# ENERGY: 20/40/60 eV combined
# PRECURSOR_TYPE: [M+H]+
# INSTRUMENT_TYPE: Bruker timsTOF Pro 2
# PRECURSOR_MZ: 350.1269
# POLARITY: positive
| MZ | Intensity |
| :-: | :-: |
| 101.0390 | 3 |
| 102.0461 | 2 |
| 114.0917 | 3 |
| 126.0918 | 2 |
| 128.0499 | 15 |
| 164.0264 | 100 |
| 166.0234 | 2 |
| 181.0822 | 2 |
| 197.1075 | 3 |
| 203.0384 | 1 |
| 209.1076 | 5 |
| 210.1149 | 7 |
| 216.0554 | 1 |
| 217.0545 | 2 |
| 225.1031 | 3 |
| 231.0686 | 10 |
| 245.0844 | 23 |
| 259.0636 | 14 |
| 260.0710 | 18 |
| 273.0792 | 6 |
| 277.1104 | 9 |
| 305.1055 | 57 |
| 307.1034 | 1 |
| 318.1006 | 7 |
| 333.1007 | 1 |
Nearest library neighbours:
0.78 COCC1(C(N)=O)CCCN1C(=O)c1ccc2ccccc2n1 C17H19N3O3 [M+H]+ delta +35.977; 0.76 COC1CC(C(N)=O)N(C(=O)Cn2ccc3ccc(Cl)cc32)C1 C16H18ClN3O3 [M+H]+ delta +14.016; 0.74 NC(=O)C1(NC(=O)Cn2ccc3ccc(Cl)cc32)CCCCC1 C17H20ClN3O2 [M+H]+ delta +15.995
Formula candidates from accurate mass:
C17H20ClN3O3 (+0.9 ppm), C11H21F2NO9 (+3.4 ppm), C13H13F2N9O (-4.3 ppm), C9H25FN5O2PS2 (+7.1 ppm); 80 CHNOPSFCl formulas within 10 ppm
Deduce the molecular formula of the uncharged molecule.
C17H20ClN3O3
Annotated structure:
COCC1(C(N)=O)CCCN1C(=O)Cn1ccc2ccc(Cl)cc21
